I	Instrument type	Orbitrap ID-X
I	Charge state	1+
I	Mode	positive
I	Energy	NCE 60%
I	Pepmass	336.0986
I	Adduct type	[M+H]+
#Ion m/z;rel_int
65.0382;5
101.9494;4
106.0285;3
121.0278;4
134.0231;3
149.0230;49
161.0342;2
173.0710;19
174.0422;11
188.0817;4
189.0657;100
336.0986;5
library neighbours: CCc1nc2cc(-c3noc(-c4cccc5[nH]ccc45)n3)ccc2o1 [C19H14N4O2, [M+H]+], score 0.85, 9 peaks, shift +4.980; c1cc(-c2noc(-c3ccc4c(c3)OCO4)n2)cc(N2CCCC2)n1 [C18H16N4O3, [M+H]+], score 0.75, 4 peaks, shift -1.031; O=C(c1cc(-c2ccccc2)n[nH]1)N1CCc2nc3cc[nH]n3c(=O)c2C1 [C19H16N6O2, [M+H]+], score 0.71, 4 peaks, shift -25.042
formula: C18H13N3O4
smiles: CCc1nc2cc(-c3noc(-c4ccc5c(c4)OCO5)n3)ccc2o1
name: 5-[5-(2H-1,3-BENZODIOXOL-5-YL)-1,2,4-OXADIAZOL-3-YL]-2-ETHYL-1,3-BENZOXAZOLE
